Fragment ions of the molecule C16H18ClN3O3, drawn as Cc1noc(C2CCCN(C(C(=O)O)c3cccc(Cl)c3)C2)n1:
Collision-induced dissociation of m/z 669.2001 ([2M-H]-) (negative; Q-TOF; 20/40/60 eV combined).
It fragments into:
tall [>30%]: [290.1069 [C15H17ClN3O-]]
medium [5-30%]: [125.0163 [C7H6Cl-], 137.0705 [C7H9N2O-]]
short [<5%]: [68.0004 [C2N2O-]]
